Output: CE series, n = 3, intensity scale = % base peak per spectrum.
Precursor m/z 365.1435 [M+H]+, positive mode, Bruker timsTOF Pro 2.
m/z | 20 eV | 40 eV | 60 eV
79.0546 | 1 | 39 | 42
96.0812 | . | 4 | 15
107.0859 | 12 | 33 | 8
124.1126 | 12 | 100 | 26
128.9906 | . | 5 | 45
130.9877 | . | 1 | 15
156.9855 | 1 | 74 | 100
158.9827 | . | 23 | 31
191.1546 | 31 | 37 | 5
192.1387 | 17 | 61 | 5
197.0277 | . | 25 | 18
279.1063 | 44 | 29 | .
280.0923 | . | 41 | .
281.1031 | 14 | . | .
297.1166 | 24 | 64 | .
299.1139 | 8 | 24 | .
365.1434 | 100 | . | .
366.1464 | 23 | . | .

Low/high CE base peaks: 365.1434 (C19H23ClFN2O2+) / 156.9855 (C7H3ClFO+).
What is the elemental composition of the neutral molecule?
C19H22ClFN2O2
Chemical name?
3-chloro-N-({6-cyclopropanecarbonyl-6-azaspiro[3.4]octan-7-yl}methyl)-4-fluorobenzamide
Tentative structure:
O=C(NCC1CC2(CCC2)CN1C(=O)C1CC1)c1ccc(F)c(Cl)c1
